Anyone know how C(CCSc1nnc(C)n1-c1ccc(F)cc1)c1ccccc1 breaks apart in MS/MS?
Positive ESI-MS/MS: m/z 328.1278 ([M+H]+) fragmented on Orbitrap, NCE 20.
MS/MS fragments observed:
328.1277 100
210.0495 16
91.0538 4
138.0367 3
119.0851 2
